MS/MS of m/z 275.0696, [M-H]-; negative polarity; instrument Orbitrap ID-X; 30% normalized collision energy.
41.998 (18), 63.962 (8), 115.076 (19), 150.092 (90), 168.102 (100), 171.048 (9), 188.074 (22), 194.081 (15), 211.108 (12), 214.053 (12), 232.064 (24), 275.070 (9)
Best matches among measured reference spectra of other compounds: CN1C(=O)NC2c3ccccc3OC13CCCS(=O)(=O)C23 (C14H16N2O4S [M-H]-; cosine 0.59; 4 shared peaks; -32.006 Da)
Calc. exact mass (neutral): 276.0780
Composition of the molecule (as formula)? C10H16N2O5S
Informative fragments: 41.998 = cyanate
Functional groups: carboxylic acid, sulfone, urea
Putative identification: Biotin sulfone
Annotation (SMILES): O=C(O)CCCCC1C2NC(=O)NC2CS1(=O)=O
